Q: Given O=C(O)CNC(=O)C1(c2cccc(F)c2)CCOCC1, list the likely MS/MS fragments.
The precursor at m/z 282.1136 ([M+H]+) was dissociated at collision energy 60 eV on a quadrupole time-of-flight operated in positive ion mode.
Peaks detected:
m/z: 77.0388 83.0299 101.0392 103.0547 109.0453 115.0549 121.0455 123.0610 127.0547 128.0628 129.0703 133.0455 134.0533 135.0612 146.0539 149.0768
I(rel): 2 8 10 8 100 5 14 3 3 5 4 8 11 5 18 6
Ion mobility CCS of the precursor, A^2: 158.7
